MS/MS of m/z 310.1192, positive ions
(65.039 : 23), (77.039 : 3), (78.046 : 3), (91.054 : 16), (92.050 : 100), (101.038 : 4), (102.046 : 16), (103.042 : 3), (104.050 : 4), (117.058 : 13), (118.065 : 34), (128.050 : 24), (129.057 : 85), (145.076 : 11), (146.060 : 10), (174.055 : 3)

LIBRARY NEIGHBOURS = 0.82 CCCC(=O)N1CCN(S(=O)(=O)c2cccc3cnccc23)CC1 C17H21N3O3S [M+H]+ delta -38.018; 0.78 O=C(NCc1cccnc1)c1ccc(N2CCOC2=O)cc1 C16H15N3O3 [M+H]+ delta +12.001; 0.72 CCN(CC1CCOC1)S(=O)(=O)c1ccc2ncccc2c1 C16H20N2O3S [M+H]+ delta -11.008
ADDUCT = [M+H]+
CANDIDATE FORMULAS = C11H20ClF4NO2 (+0.2 ppm), C10H20F4NO3P (+0.7 ppm), C17H15N3O3 (+1.9 ppm), C12H15F4N3O2 (+6.1 ppm), C15H14F3N3O (+9.8 ppm); 41 CHNOPSFCl formulas within 10 ppm
FORMULA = C17H15N3O3
SMILES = Cc1cccc(C(=O)Nc2ccc3c(ccn3CC(=O)O)c2)n1
NAME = 2-[5-(6-methylpyridine-2-amido)-1H-indol-1-yl]acetic acid
INSTRUMENT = Bruker timsTOF Pro 2
COLLISION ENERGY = 60 eV
CCS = 172.3
